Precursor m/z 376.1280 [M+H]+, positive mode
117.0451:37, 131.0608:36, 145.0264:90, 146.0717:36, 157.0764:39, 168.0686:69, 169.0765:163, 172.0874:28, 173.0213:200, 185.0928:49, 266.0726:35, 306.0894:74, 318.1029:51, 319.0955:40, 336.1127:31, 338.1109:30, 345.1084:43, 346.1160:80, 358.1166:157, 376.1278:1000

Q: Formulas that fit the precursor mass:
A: C13H27ClFN3O2S2 (-2.7 ppm), C19H16F3N3O2 (+3.4 ppm), C18H27Cl2NOS (+4.5 ppm), C24H19ClFN (+4.6 ppm), C12H21F4N5S2 (+8.7 ppm); 108 CHNOPSFCl formulas within 10 ppm
Q: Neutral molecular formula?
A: C19H16F3N3O2
Q: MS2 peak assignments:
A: 358.1166 C19H15F3N3O+, 173.0213 C8H4F3O+, 169.0765 C11H9N2+
Q: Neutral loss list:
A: H2O (water) to 358.1166
Q: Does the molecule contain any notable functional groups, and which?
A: amide, benzene ring, imidazole, trifluoromethyl
Q: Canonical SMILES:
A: O=C(Nc1ccc2[nH]c(C3CCCO3)nc2c1)c1ccccc1C(F)(F)F
Q: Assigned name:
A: N-[2-(oxolan-2-yl)-1H-1,3-benzodiazol-5-yl]-2-(trifluoromethyl)benzamide
Q: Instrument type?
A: Bruker timsTOF Pro 2
Q: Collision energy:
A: 20/40/60 eV combined
Q: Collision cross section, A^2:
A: 190.6
